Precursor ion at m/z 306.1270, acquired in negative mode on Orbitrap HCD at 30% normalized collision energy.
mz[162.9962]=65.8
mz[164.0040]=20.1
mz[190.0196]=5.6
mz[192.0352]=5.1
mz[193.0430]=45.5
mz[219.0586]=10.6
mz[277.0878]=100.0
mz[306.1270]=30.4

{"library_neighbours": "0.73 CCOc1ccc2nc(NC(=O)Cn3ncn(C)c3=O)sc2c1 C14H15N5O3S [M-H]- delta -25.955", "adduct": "[M-H]-", "formula": "C15H21N3O2S", "fragments": "277.0878 C13H15N3O2S-; 219.0586 C11H11N2OS-; 193.0430 C9H9N2OS-; 164.0040 C7H4N2OS-; 162.9962 C7H3N2OS-", "groups": "tertiary amine; thioether; benzene ring; morpholine; imidazole", "smiles": "CCOc1ccc2nc(SCCN3CCOCC3)[nH]c2c1", "name": "Fabomotizole"}
